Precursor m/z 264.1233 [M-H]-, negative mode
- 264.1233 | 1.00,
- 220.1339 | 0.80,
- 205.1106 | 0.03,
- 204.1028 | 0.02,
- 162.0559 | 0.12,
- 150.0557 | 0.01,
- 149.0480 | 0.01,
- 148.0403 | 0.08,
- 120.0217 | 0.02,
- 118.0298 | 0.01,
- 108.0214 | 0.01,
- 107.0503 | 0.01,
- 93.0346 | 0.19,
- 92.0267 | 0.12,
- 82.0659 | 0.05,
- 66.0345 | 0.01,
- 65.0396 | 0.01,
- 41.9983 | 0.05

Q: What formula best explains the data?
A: C14H19NO4
Q: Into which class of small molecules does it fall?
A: Organic acids and derivatives > Carboxylic acids and derivatives > Amino acids, peptides, and analogues
Q: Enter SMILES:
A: c1cc(OC)ccc1C(=O)NC(CC(C)C)C(=O)O
Q: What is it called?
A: (2R)-2-[(4-methoxyphenyl)formamido]-4-methylpentanoic acid
Q: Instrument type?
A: Orbitrap ID-X, MSn scans merged into one pseudo-MS2
Q: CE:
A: stepped or merged NCE 20/30/40/60
